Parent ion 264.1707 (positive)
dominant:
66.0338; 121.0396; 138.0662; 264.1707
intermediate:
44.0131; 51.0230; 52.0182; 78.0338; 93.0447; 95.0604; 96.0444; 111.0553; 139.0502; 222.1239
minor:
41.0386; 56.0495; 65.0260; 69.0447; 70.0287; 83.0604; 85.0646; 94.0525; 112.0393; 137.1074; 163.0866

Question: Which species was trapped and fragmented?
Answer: [M+H]+
Question: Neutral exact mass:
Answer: 263.1634
Question: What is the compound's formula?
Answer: C14H21N3O2
Question: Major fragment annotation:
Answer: 138.0662 C6H8N3O+; 121.0396 C6H5N2O+; 95.0604 C5H7N2+; 78.0338 C5H4N+; 66.0338 C4H4N+
Question: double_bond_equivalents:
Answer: 6
Question: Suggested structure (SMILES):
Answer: c1cc(NC(C)C)ncc1C(=O)NC1(C)CCOC1
Question: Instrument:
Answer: Orbitrap ID-X, MSn scans merged into one pseudo-MS2
Question: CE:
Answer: stepped or merged NCE 20/40/45/60
